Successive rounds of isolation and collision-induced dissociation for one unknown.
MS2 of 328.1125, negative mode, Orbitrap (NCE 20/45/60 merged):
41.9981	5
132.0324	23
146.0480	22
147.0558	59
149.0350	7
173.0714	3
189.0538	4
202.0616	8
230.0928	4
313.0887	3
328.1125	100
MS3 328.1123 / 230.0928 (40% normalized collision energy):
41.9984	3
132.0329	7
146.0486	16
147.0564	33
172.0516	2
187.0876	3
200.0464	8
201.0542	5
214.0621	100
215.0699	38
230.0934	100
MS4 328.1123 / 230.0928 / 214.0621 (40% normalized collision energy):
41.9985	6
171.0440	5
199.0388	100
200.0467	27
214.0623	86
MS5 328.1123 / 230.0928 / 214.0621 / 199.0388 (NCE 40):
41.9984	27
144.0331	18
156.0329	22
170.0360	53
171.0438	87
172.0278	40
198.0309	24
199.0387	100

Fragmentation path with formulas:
C17H18N3O2S-, minus C5H6S gives C12H12N3O2-, minus CH4 gives C11H8N3O2-, minus CH3 gives C10H5N3O2-
PRECURSOR_TYPE: [M-H]-
Give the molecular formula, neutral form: C17H19N3O2S
Can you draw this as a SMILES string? CC(CNC(=O)c1ccc2[nH]c(=O)n(C)c2c1)Cc1cccs1
